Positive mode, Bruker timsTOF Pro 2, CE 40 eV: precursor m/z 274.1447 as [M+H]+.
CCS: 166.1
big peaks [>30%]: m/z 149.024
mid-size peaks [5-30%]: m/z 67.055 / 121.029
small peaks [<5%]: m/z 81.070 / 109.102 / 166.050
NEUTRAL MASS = 273.1365
FORMULA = C16H19NO3
SMILES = O=C(O)c1cccc(C(=O)N2CCCC3CCCC32)c1
NAME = 3-{octahydro-1H-cyclopenta[b]pyridine-1-carbonyl}benzoic acid
